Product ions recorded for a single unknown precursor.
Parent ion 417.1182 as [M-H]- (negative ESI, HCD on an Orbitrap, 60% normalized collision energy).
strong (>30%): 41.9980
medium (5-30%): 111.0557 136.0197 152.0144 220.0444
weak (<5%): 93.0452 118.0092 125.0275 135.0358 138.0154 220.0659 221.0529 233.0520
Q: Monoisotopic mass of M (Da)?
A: 418.1253
Q: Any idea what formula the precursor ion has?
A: C20H16F3N4O3-
Q: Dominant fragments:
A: 111.0557 C5H7N2O-; 93.0452 C5H5N2-; 41.9980 CNO-
Q: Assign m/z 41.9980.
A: CNO-
Q: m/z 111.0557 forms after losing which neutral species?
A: C15H9F3N2O2
Q: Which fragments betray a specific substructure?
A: 41.9980 = cyanate
Q: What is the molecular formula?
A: C20H17F3N4O3
Q: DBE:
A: 13
Q: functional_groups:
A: methoxy; urea; benzene ring; pyrrolidine; aryl fluoride
Q: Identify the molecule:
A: 2-[3-(2,4-difluorophenyl)-1,2,4-oxadiazol-5-yl]-N-(3-fluoro-4-methoxyphenyl)pyrrolidine-1-carboxamide
Q: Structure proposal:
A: COc1ccc(NC(=O)N2CCCC2c2nc(-c3ccc(F)cc3F)no2)cc1F
